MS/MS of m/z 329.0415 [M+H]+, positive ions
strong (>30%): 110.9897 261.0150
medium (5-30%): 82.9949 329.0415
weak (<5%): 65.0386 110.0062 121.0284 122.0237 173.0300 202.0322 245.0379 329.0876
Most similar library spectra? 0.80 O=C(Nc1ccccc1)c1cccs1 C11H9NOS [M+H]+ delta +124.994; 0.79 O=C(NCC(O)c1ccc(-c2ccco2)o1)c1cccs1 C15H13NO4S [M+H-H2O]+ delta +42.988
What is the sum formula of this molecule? C16H12N2O2S2
Assigned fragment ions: 261.0150 C12H9N2OS2+; 110.9897 C5H3OS+; 82.9949 C4H3S+; 65.0386 C5H5+
Give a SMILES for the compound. c1(C2CC(c3cccs3)=NN2C(=O)c2cccs2)ccco1
MS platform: Orbitrap ID-X, MSn scans merged into one pseudo-MS2
Which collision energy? merged NCE 15/20/30/40/60
